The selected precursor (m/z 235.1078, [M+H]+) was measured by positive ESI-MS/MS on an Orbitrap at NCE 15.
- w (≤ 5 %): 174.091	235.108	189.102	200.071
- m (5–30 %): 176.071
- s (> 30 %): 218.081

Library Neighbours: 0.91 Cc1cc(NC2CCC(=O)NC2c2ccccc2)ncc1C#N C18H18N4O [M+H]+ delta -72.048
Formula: C12H14N2O3
Neutral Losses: H3N (ammonia) to 218.081
Np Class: Amino acids and Peptides; Small peptides
Smiles: COc1ccc2[nH]cc(CC(N)C(=O)O)c2c1
Name: 5-Methoxy-dl-tryptophan
